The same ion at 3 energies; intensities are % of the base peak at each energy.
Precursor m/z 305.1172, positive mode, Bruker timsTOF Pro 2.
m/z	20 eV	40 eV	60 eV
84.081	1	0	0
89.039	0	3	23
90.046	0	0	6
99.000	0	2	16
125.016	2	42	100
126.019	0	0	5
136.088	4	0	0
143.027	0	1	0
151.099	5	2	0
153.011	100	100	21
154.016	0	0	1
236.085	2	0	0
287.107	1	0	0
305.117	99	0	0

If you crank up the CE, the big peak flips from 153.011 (C8H6ClO+) to 125.016 (C7H6Cl+).
Which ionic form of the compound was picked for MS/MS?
[M+H]+
What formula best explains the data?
C15H17ClN4O
Structure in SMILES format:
Cc1ccc(C(=O)N2CCCCC2c2nc[nH]n2)cc1Cl
